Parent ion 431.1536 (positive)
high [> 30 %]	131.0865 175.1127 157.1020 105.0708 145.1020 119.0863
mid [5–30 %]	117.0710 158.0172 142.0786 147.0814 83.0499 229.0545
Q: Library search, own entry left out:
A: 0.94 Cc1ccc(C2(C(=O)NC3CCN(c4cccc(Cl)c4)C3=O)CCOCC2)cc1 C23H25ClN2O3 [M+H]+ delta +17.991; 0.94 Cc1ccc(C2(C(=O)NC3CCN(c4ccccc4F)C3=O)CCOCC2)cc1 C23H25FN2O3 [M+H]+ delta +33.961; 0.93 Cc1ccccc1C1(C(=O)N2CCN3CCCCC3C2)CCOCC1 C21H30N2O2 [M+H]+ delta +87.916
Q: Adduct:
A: [M+H]+
Q: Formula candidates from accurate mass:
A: C23H24ClFN2O3 (+0.9 ppm), C15H28ClFN4O5S (+2.4 ppm), C18H20FN8O2P (+7.5 ppm), C18H30Cl2F2N2OS (+9.1 ppm); 219 CHNOPSFCl formulas within 10 ppm
Q: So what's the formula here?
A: C23H24ClFN2O3
Q: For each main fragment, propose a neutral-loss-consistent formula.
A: 229.0545 C10H11ClFN2O+; 158.0172 C7H6ClFN+; 83.0499 C5H7O+
Q: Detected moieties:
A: amide, lactam, benzene ring, aryl fluoride, aryl chloride
Q: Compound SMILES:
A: Cc1ccccc1C1(C(=O)NC2CCN(c3ccc(Cl)c(F)c3)C2=O)CCOCC1
Q: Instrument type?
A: Bruker timsTOF Pro 2
Q: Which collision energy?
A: 40 eV
Q: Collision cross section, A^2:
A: 203.6
